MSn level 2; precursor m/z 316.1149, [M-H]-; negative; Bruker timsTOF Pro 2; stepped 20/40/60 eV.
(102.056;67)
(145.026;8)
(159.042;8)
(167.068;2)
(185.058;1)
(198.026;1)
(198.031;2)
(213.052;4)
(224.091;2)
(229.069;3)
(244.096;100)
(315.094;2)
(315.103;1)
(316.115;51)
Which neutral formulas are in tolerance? C12H19N3O7 (-0.4 ppm), C11H25FNO4PS (-1.3 ppm), C13H15N7O3 (-4.6 ppm), C15H18F3NO3 (-5.4 ppm); 49 CHNOPSFCl formulas within 10 ppm. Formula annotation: C15H18F3NO3. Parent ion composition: C15H17F3NO3-. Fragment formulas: 244.096 C12H13F3NO-, 159.042 C8H6F3-, 145.026 C7H4F3-, 102.056 C4H8NO2-. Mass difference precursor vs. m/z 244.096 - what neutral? C3H4O2. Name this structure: 3-{N-methyl-3-[3-(trifluoromethyl)phenyl]butanamido}propanoic acid. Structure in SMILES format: CC(CC(=O)N(C)CCC(=O)O)c1cccc(C(F)(F)F)c1.
